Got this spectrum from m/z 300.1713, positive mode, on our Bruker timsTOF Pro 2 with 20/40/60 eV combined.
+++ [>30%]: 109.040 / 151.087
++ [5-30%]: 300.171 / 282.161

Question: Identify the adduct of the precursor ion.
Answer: [M+H]+
Question: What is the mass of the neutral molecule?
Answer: 299.1634
Question: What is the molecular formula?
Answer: C17H21N3O2
Question: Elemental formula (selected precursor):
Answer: C17H22N3O2+
Question: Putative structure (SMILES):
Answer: Cc1cc(C(=O)N2CCCc3cccc(O)c32)nn1C(C)C
